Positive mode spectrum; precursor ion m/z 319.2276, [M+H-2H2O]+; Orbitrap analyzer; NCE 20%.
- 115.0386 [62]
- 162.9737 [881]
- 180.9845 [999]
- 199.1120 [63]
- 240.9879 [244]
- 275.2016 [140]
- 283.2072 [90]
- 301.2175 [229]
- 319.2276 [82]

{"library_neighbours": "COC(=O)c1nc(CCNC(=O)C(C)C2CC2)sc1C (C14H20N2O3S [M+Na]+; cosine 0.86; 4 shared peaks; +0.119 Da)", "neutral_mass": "354.2406", "candidate_formulas": "C13H34N6O3S (+0.4 ppm), C20H34O5 (+2.3 ppm), C18H36F2O2S (+3.0 ppm); 12 CHNOPSFCl formulas within 5 ppm", "formula": "C20H34O5", "class": "Lipids and lipid-like molecules > Fatty Acyls > Eicosanoids", "name": "(Z)-7-[(1R,3R,5S)-3,5-dihydroxy-2-[(E,3S)-3-hydroxyoct-1-enyl]cyclopentyl]hept-5-enoic acid", "smiles": "C(C=CCC1C(O)CC(O)C1C=CC(O)CCCCC)CCC(=O)O"}
